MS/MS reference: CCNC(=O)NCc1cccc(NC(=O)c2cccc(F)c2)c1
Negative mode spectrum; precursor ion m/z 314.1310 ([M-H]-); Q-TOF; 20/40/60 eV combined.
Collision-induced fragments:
**Major, > 30 %** 243.0945 [C14H12FN2O-]	314.1312 [C17H17FN3O2-]
**Moderate, 5–30 %** 75.0251	95.0309 [C6H4F-]	118.0300 [C7H4NO-]	269.0735 [C15H10FN2O2-]
**Minor, ≤ 5 %** 147.0557 [C8H7N2O-]	218.0936 [C11H12N3O2-]
Ion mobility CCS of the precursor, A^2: 176.8
